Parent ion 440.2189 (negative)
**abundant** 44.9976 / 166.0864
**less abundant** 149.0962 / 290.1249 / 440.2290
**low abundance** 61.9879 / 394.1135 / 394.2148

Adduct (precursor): [M+HCOO]-. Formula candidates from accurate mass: C23H29N3O3 (-0.5 ppm), C16H29N9OS (-2.2 ppm), C20H30FN3O4 (-3.4 ppm); 26 CHNOPSFCl formulas within 5 ppm. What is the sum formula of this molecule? C23H29N3O3. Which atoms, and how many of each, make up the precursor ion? C24H30N3O5-. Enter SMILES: C1CN(C(=O)C2CCC2)c2ccc(N3CC(C(=O)NC4CCCC4)CC3=O)cc21. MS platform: Orbitrap ID-X. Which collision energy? 20% (normalized).
